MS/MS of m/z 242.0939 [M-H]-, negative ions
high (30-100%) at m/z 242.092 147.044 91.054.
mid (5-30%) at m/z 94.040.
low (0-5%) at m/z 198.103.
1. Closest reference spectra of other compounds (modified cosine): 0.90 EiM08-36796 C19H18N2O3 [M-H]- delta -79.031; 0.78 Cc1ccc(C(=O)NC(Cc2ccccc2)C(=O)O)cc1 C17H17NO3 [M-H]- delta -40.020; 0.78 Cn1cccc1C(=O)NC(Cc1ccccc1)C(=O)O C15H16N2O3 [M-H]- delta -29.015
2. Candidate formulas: C13H13N3O2 (+1.6 ppm), C7H19Cl2N5 (-2.4 ppm), C10H17ClF3N (+4.2 ppm); 6 CHNOPSFCl formulas within 5 ppm
3. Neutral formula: C13H13N3O2
4. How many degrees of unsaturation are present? 9
5. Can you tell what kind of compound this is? Amino acids, peptides, and analogues
6. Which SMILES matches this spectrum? O=C(O)C(Cc1ccccc1)Nc1ncccn1
7. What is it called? (2S)-3-phenyl-2-[(pyrimidin-2-yl)amino]propanoic acid
8. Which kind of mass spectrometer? Orbitrap ID-X
9. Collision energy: stepped or merged NCE 20/30/60
